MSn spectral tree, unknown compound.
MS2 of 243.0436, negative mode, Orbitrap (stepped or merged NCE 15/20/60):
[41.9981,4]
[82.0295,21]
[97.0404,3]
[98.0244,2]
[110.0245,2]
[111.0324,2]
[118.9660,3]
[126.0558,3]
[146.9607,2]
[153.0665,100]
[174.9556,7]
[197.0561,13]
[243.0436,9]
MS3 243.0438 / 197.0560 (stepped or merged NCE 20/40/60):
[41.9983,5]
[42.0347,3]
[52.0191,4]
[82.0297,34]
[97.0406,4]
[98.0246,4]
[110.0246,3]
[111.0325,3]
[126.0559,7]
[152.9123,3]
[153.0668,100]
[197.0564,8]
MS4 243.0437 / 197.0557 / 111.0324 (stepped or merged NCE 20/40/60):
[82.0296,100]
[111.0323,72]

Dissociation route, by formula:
C9H11N2O4S-, minus CH2S gives C8H9N2O4-, minus C3H4NO2 gives C5H5NO2-
1. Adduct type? [M-H]-
2. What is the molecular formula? C9H12N2O4S
3. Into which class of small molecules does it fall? Carboxylic acids and derivatives / Amino acids, peptides, and analogues
4. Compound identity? Pidotimod
5. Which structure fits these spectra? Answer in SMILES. N1(C(=O)C2CCC(=O)N2)CSCC1C(=O)O
